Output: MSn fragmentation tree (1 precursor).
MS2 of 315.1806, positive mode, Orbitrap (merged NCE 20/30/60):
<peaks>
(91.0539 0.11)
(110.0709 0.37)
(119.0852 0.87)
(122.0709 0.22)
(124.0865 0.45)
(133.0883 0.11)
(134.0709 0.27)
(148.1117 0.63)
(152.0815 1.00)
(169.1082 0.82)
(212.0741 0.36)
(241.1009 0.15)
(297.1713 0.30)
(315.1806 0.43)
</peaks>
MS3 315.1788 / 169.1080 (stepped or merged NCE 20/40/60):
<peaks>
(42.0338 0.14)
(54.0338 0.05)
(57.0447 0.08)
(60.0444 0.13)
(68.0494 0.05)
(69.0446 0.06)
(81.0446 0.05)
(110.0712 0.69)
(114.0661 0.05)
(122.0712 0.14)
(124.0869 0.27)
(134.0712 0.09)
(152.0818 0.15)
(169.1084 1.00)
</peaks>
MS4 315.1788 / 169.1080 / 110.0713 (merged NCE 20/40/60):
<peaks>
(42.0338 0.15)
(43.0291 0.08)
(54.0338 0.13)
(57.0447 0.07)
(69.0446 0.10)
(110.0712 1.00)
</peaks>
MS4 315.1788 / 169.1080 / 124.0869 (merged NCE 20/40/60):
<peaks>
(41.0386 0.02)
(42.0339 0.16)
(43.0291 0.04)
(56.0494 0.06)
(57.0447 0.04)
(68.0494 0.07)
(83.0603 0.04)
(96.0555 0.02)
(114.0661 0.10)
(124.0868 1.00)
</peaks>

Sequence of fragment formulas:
C17H23N4O2+, minus C10H10O gives C7H13N4O+, minus C2H5NO gives C5H8N3+
C17H23N4O2+, minus C10H10O gives C7H13N4O+, minus CH3NO gives C6H10N3+
Note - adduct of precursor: [M+H]+. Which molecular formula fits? C17H22N4O2. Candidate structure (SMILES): O=C(Cc1ccc(C)c(C)c1)NC1COCC1c1n[nH]c(C)n1.
